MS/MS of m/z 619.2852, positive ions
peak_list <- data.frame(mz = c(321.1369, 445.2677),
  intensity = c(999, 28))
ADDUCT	[2M+Na]+
FORMULA	C18H19FN2O
PRECURSOR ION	C36H38F2N4NaO2+
INSTRUMENT	Bruker timsTOF Pro 2
COLLISION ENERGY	20/40/60 eV combined
CCS	241.4
